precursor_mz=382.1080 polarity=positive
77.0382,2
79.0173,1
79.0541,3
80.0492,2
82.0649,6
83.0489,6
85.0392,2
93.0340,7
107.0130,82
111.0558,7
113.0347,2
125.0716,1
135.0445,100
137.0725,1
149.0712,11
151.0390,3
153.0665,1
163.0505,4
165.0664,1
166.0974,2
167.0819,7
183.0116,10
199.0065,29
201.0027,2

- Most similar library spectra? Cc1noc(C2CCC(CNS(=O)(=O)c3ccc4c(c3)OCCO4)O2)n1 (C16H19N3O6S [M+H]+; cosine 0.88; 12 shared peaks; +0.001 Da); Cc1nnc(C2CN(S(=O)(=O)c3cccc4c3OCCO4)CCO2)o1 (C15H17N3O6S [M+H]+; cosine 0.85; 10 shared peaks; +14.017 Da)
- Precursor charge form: [M+H]+
- Formula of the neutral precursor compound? C16H19N3O6S
- Elemental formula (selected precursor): C16H20N3O6S+
- Canonical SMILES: Cc1noc(C2CCC(CNS(=O)(=O)c3cccc4c3OCCO4)O2)n1
- MS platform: Bruker timsTOF Pro 2
- CE: 40 eV
- CCS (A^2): 180.6
